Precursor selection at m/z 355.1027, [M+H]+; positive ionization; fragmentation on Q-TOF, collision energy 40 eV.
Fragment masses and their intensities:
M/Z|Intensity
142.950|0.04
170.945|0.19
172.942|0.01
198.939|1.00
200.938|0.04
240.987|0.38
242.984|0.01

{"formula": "C16H23BrN2O2", "smiles": "CC(C)Oc1cc(Br)cc(C(=O)N2CCC(N)CC2C)c1"}
